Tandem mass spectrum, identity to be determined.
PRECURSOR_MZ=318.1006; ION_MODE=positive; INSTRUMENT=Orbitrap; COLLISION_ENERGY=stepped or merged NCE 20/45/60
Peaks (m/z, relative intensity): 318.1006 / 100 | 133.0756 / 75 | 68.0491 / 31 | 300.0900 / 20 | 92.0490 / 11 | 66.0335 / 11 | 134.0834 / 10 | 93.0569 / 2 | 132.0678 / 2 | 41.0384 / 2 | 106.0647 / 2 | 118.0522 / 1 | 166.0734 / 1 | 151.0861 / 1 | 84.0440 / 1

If [M+H]+ is correct, the neutral compound is 318.1006 - 1.0073 = 317.0933 Da.
Accurate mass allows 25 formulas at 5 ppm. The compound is C16H16ClN3O2 (+0.7 ppm, 10 rings plus double bonds).
Fragment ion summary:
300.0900 C16H15ClN3O+, loss of water (H2O)
134.0834 C8H10N2+, loss of C8H7ClNO2
133.0756 C8H9N2+, loss of C8H8ClNO2
92.0490 C6H6N+, loss of C10H11ClN2O2
Annotated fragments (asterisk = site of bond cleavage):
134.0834 *c1cc(C)nc(C2CC2)n1
133.0756 *c1cc(C)nc(C2CC2)n1
With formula C16H16ClN3O2, the structure that explains the spectrum is c1cc(OC)c(Cl)cc1NC(=O)c1cc(C)nc(C2CC2)n1.
